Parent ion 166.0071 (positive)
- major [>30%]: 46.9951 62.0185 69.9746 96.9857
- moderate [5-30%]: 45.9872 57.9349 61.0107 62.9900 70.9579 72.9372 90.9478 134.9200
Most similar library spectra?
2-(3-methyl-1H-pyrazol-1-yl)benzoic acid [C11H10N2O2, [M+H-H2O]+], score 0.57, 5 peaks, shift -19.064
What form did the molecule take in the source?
[M+H-H2O]+
Which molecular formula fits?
C6H5N3O2S
Molecular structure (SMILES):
Cc1nn2cc(C(=O)O)nc2s1
Which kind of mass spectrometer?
Orbitrap ID-X
CE:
NCE 60%
